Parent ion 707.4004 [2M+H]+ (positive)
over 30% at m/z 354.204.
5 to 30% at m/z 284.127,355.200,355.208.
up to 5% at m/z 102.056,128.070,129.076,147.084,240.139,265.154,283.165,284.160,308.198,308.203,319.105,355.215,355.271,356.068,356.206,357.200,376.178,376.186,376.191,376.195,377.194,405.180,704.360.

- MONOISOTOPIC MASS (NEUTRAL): 353.1951
- Chemical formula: C17H27N3O5
- Assign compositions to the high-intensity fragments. 354.204 C17H28N3O5+; 128.070 C6H10NO2+
- Moieties: carboxylic acid; amide; tertiary amine; morpholine
- SMILES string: CCC(CC)c1cc(C(=O)N2CCOC(CN(C)CC(=O)O)C2)on1
- Instrument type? Bruker timsTOF Pro 2
- Energy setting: 20/40/60 eV combined
